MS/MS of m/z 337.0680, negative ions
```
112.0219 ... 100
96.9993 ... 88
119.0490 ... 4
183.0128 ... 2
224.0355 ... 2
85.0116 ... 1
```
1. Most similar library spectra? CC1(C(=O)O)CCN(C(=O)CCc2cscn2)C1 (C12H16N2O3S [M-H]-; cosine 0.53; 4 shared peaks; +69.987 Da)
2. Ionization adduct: [M-H]-
3. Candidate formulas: C15H18N2O3S2 (-1.8 ppm), C11H15FN2O9 (-2.6 ppm), C10H22Cl2FN2O3P (+7.0 ppm), C11H19F4O3PS (+7.1 ppm), C16H16F2N2S2 (+8.8 ppm); 109 CHNOPSFCl formulas within 10 ppm
4. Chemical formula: C15H18N2O3S2
5. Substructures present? sulfonamide; benzene ring; thiazole
6. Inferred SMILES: CCc1csc(C(C)NS(=O)(=O)c2cccc3c2OCC3)n1
7. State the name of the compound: N-[1-(4-ethyl-1,3-thiazol-2-yl)ethyl]-2,3-dihydro-1-benzofuran-7-sulfonamide
8. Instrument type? Bruker timsTOF Pro 2
9. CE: 40 eV
10. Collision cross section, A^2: 177.0
